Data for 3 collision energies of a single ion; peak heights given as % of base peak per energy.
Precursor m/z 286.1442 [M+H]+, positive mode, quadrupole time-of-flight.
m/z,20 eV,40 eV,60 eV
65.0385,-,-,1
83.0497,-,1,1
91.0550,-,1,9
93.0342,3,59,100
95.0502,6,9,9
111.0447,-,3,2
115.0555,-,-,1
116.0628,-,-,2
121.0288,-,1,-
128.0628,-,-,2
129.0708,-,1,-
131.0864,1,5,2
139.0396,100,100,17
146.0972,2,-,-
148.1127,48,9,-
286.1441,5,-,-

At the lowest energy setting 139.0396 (C7H7O3+) is the base peak; at the highest, 93.0342 (C6H5O+) is.
{"fragments": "148.1127 C10H14N+; 139.0396 C7H7O3+; 93.0342 C6H5O+", "formula": "C17H19NO3", "smiles": "CC(c1ccc(C(=O)O)o1)N1CCC(c2ccccc2)C1"}
